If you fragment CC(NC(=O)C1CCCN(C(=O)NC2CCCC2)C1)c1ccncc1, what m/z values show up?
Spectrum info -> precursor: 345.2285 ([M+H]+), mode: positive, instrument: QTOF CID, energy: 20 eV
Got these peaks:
- MAJOR (above 30% of base peak): 234.1603	345.2285
- MODERATE (5-30%): 106.0653	155.0817	223.1445	260.1397
- MINOR (below 5%): 123.0918
